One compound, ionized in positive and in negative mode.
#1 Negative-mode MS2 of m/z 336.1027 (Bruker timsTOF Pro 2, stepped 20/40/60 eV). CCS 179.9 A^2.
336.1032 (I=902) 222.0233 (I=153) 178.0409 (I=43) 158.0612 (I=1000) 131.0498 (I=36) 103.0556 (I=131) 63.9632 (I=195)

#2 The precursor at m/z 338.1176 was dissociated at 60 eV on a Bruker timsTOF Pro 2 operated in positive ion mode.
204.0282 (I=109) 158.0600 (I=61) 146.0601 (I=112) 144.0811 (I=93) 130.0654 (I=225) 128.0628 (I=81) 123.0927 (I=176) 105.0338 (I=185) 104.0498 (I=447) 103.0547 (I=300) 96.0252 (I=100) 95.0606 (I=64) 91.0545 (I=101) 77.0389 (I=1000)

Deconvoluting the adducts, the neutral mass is 337.1100 from 336.1027 as [M-H]-, 337.1103 from 338.1176 as [M+H]+.
formula: C15H19N3O4S
fragments: from the [M-H]- precursor, 222.0233 C10H8NO3S-, 158.0612 C10H8NO-, 63.9632 O2S-
name: N,N-dimethyl-2-[(3-phenyl-1,2-oxazol-5-yl)methanesulfonamido]propanamide
smiles: c1cccc(-c2cc(CS(=O)(=O)NC(C)C(=O)N(C)C)on2)c1
